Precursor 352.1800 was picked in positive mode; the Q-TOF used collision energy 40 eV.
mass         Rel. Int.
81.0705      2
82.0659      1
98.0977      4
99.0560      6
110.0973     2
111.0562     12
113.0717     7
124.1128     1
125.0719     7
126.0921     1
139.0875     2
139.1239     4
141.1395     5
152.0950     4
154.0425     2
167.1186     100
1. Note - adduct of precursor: [M+H]+
2. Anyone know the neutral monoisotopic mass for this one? 351.1714
3. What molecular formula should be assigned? C18H26ClN3O2
4. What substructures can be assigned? methoxy; tertiary amine; urea; benzene ring; pyrrolidine; aryl chloride
5. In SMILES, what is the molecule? C1CN(C(=O)NCC(OC)c2ccc(Cl)cc2)CC2CCC1N2C
6. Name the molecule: N-[2-(4-chlorophenyl)-2-methoxyethyl]-9-methyl-3,9-diazabicyclo[4.2.1]nonane-3-carboxamide
